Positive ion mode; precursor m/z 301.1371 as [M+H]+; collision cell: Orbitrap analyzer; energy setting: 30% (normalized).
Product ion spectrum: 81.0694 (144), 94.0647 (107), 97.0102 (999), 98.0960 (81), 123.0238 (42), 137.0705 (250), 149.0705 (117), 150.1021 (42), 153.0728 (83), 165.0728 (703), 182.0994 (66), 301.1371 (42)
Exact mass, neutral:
300.1296
Possible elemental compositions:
C17H20N2OS (+0.6 ppm), C15H22FO3P (+2.5 ppm), C12H15F3N6 (-4.0 ppm); 18 CHNOPSFCl formulas within 5 ppm
Formula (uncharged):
C17H20N2OS
Which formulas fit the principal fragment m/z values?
165.0728 C10H13S+, 153.0728 C9H13S+, 149.0705 C8H9N2O+, 137.0705 C7H9N2O+, 98.0960 C6H12N+, 97.0102 C5H5S+, 94.0647 C6H8N+, 81.0694 C6H9+
Structure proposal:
O=C(NCC1(c2cccs2)CCCC1)Nc1ccccc1
